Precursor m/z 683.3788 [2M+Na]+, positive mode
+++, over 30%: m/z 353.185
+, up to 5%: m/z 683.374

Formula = C19H26N2O3
Instrument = Bruker timsTOF Pro 2
Collision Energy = 20 eV
Ccs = 251.7
